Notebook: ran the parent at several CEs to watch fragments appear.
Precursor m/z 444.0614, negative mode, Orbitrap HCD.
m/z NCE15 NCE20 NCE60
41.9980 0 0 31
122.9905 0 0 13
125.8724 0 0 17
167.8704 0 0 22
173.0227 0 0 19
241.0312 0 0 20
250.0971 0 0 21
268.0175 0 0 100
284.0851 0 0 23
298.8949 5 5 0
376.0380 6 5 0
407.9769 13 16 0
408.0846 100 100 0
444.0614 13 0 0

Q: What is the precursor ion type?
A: [M+Cl]-
Q: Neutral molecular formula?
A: C21H19N3O2S2
Q: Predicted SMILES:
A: CC(C)N1C(=O)c2cccnc2Sc2cc(NC(=O)Cc3ccsc3)ccc21
